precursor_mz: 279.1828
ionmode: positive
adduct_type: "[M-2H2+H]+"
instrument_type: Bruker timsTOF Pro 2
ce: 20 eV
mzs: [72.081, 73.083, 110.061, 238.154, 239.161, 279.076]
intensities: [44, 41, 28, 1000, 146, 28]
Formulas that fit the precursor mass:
C14H26N4O2 (+4.4 ppm), C9H27ClN8 (+7.5 ppm), C9H24F2N8 (-8.4 ppm), C19H26N2 (-9.8 ppm); 5 CHNOPSFCl formulas within 10 ppm
Proposed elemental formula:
C14H26N4O2
What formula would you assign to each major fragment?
238.154 C12H20N3O2+; 72.081 C4H10N+
Q: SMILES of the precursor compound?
C1(C)CN(C(=O)C2CC(=O)N(CCN(C)C)C2)CCN1
